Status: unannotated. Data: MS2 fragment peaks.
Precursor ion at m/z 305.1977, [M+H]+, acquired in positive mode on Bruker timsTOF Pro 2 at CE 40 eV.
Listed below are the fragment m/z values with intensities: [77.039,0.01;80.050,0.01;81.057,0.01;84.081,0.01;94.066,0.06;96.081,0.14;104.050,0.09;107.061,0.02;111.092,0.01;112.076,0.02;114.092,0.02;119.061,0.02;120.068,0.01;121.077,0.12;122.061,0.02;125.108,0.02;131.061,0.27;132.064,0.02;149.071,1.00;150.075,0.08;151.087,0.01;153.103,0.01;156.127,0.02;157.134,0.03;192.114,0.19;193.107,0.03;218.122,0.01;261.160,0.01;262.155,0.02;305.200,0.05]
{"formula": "C16H24N4O2", "smiles": "CC(C)c1ncncc1C(=O)N1CCOC2CCN(C)CC21"}
